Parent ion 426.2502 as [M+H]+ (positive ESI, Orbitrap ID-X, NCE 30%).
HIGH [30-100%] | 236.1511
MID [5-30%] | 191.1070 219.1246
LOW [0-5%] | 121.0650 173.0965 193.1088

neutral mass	425.2427
formula	C23H31N5O3
precursor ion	C23H32N5O3+
groups	amide; methoxy; benzene ring; piperazine
smiles	COc1ccccc1CC(C)CC(=O)N1CCN(c2nnc(C)c(C)c2C(N)=O)CC1
